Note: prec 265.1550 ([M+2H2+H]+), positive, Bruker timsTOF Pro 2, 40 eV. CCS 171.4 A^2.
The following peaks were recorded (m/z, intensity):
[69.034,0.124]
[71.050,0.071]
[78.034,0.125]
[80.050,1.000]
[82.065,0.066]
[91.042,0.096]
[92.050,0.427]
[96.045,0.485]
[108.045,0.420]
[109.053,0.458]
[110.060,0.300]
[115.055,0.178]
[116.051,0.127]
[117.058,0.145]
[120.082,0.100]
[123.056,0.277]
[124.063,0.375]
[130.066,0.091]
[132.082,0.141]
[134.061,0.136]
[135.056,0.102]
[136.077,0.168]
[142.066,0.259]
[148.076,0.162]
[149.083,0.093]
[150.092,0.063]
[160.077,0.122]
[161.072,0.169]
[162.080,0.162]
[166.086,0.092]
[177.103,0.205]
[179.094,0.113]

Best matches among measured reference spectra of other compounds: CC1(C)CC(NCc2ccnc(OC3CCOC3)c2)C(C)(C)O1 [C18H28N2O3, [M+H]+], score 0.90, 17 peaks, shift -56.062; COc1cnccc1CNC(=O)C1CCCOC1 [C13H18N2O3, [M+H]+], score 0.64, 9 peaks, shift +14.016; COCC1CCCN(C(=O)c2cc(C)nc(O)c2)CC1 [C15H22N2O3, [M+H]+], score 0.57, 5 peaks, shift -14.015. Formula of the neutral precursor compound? C14H16N2O3. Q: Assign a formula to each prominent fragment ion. 124.063 C6H8N2O+; 123.056 C6H7N2O+; 110.060 C6H8NO+; 109.053 C6H7NO+; 108.045 C6H6NO+; 96.045 C5H6NO+; 92.050 C6H6N+; 80.050 C5H6N+. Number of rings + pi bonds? 8. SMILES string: COC(=O)c1cccc(NCc2c(C)noc2C)c1.
